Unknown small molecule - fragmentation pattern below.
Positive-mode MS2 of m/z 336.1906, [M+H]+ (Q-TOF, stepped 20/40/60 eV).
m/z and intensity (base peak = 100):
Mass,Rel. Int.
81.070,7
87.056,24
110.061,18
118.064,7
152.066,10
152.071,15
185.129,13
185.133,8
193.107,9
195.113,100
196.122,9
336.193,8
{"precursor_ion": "C17H26N3O4+", "formula": "C17H25N3O4", "groups": "amide, alcohol, urea, benzene ring", "smiles": "CC(=O)Nc1cccc(OCCNC(=O)NC2CCC(O)CC2)c1", "name": "N-[3-(2-{[(4-hydroxycyclohexyl)carbamoyl]amino}ethoxy)phenyl]acetamide"}
